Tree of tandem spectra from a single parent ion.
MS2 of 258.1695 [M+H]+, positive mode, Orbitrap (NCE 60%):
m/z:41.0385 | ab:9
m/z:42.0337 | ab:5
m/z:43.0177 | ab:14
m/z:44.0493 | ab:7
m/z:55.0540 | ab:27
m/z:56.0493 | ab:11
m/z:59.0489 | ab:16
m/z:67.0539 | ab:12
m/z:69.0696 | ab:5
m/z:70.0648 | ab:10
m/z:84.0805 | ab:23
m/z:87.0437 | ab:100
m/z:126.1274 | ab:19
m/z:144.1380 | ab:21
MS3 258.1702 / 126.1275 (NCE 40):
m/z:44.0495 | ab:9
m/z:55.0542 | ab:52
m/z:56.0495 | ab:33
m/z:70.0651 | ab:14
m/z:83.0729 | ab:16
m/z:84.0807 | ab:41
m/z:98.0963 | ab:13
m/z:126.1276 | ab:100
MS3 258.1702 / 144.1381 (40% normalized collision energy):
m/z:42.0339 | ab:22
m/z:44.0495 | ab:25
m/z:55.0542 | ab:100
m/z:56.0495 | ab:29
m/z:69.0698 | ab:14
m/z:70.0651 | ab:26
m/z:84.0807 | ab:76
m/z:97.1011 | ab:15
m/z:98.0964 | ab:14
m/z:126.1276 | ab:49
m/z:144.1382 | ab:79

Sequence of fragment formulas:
C13H24NO4+, minus C5H8O4 gives C8H16N+
C13H24NO4+, minus C5H6O3 gives C8H18NO+
Q: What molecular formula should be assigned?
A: C13H23NO4
Q: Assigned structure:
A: CCC1(CO)CCN(C(=O)C2COCCO2)CC1
